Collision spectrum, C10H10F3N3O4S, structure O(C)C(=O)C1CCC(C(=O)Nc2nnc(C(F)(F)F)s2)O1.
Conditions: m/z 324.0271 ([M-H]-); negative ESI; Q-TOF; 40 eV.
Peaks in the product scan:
197.0572	999
109.0019	149
324.0271	97
167.9850	94
Collision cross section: 162.2
